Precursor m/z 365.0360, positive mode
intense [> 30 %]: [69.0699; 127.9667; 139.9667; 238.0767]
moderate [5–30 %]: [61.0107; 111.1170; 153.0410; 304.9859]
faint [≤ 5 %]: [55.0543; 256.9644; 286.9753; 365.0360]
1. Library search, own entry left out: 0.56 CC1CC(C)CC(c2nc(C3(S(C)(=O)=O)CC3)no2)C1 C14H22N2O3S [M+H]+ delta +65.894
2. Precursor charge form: [M+H]+
3. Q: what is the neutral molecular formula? C12H20Cl4N2O2
4. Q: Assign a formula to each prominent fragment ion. 238.0767 C10H18Cl2NO+; 139.9667 C3H4Cl2NO+; 127.9667 C2H4Cl2NO+; 111.1170 C8H15+; 69.0699 C5H9+
5. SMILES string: O=C(NCCCCCCCCNC(=O)C(Cl)Cl)C(Cl)Cl
6. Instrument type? Orbitrap ID-X
7. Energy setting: NCE 30%
